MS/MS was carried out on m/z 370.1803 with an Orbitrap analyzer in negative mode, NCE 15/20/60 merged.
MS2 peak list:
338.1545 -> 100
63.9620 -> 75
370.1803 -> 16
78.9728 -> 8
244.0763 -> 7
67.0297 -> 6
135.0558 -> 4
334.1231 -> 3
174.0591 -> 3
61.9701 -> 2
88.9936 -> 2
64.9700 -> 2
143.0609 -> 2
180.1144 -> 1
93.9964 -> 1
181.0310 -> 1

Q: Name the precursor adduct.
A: [M-H]-
Q: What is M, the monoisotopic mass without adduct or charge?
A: 371.1879
Q: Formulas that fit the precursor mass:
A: C17H29N3O4S (-0.8 ppm), C18H30FN3S2 (+2.9 ppm), C19H30ClNO4 (+3.3 ppm); 29 CHNOPSFCl formulas within 5 ppm
Q: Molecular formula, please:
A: C17H29N3O4S
Q: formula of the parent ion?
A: C17H28N3O4S-
Q: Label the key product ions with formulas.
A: 338.1545 C16H24N3O3S-; 244.0763 C9H14N3O3S-; 135.0558 C7H7N2O-; 78.9728 HNO2S-; 67.0297 C3H3N2-; 63.9620 O2S-
Q: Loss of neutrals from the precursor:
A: CH4O (methanol) to 338.1545
Q: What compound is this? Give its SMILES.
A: COC1(CS(=O)(=O)NC2CC(Cn3cccn3)CC2O)CCCCC1
